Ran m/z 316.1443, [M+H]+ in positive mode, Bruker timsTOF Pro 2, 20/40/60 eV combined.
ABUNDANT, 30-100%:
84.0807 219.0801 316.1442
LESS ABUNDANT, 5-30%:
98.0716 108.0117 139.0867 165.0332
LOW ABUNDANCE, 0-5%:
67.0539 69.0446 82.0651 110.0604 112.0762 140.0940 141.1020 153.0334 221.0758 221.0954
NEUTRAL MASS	315.1365
PRECURSOR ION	C12H22N5O3S+
FRAGMENTS	219.0801 C8H15N2O3S+; 139.0867 C7H11N2O+; 108.0117 C2H6NO2S+; 98.0716 C4H8N3+; 84.0807 C5H10N+
DIAGNOSTIC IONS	84.0807 = tetrahydropyridinium (piperidine type)
FORMULA	C12H21N5O3S
RDBE	5
GROUPS	amide; sulfonamide; piperidine
SMILES	S(C)(=O)(=O)NCC(=O)N1CCCC(n2nc(C)nc2C)C1
NAME	N-{2-[3-(3,5-dimethyl-1H-1,2,4-triazol-1-yl)piperidin-1-yl]-2-oxoethyl}methanesulfonamide
